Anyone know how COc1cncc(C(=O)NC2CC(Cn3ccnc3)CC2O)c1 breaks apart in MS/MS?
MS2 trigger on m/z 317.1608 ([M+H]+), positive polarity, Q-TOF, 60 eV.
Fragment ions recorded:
69.0451,7 C3H5N2+ | 77.0390,8 C6H5+ | 78.0340,12 C5H4N+ | 79.0551,3 C6H7+ | 93.0213,44 | 95.0366,10 | 108.0447,100 C6H6NO+ | 110.0603,13 C6H8NO+ | 136.0397,6 C7H6NO2+ | 153.0661,5 C7H9N2O2+
CCS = 182.8
